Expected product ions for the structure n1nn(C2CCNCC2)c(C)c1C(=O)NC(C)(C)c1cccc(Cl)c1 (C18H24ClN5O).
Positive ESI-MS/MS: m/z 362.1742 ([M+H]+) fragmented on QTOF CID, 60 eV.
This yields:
(80.051,4)
(82.066,7)
(84.082,21)
(89.040,4)
(93.058,3)
(94.066,2)
(97.077,2)
(108.082,7)
(113.016,3)
(125.016,100)
(130.066,3)
(131.074,5)
(136.077,8)
(153.047,13)
(153.126,4)
(156.094,2)
Ion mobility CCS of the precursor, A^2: 202.3
